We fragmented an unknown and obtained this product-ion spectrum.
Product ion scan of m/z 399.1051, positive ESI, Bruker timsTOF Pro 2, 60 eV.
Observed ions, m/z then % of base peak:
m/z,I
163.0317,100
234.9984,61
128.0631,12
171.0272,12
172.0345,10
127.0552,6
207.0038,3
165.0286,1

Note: [M+H]+ assumed; M = 399.1051 - 1.0073 = 398.0978 Da.
209 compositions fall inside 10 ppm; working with C20H19ClN4OS (+2.5 ppm; RDBE 13).
Taking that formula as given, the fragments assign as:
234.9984 C12H8ClOS+, loss of C8H12N4
207.0038 C11H8ClS+, loss of C9H12N4O
172.0345 C11H8S+, loss of C9H12ClN4O
171.0272 C11H7S+, loss of C9H13ClN4O
Possible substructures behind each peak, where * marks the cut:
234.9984 *C(=O)c1cc(C)c(-c2cccc(Cl)c2)s1
207.0038 *c1cc(C)c(-c2cccc(Cl)c2)s1
172.0345 *c1cccc(-c2sc(*)cc2C)c1
171.0272 *c1cccc(-c2sc(*)cc2C)c1
In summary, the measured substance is Cc1cc(C(=O)N2CCN(c3ncccn3)CC2)sc1-c1cccc(Cl)c1, of composition C20H19ClN4OS.
